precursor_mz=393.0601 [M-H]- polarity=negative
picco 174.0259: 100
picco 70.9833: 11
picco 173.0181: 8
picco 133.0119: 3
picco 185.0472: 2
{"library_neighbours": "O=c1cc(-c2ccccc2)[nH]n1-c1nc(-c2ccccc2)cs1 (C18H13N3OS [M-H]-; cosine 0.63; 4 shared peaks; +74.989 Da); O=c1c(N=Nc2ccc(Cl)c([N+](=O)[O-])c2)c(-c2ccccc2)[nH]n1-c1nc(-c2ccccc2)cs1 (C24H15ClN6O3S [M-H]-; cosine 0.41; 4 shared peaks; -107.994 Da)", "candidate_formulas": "C18H14N6OS2 (+0.8 ppm), C15H21ClFN2O3PS (-2.4 ppm), C15H12F2N6O3S (+3.6 ppm); 105 CHNOPSFCl formulas within 5 ppm", "formula": "C18H14N6OS2", "smiles": "CSc1nnnn1-c1ccc(C(=O)Nc2nc(-c3ccccc3)cs2)cc1", "instrument": "Orbitrap ID-X", "collision_energy": "NCE 60%"}
